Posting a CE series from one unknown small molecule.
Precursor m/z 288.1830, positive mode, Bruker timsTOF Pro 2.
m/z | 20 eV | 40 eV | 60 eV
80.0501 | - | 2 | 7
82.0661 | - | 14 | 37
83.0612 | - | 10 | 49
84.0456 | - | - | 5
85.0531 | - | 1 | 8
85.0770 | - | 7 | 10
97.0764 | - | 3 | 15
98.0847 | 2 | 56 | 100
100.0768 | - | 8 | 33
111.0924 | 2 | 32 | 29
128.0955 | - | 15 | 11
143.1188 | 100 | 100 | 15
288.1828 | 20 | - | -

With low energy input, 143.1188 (C7H15N2O+) is the prominent product ion; with high energy input, 98.0847 (C5H10N2+) is.
Adduct: [M+H]+
Fragments: 143.1188 C7H15N2O+; 111.0924 C6H11N2+; 100.0768 C5H10NO+; 98.0847 C5H10N2+; 97.0764 C5H9N2+; 83.0612 C4H7N2+; 82.0661 C5H8N+
Formula: C15H21N5O
Smiles: COCC1CNCCN1Cc1ncnn1-c1ccccc1
Name: 2-(methoxymethyl)-1-[(1-phenyl-1H-1,2,4-triazol-5-yl)methyl]piperazine
